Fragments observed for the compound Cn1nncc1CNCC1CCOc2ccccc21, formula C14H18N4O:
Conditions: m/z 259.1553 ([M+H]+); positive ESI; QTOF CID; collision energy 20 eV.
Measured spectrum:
84.057   744 <C3H6N3+> | 91.055   34 <C7H7+> | 133.066   20 <C9H9O+> | 145.065   199 <C10H9O+> | 147.081   561 <C10H11O+> | 176.108   456 <C11H14NO+>
231.150   57 | 259.156   999 <C14H19N4O+>
